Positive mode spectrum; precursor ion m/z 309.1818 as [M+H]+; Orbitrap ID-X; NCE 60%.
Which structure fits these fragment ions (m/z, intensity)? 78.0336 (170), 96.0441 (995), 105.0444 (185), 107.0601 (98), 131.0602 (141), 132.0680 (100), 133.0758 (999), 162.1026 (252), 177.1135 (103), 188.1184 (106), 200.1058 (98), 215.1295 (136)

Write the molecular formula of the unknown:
C17H20N6
Structure, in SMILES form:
Cc1cc(N(C)C2CN(c3ccccn3)C2)n2nc(C)cc2n1
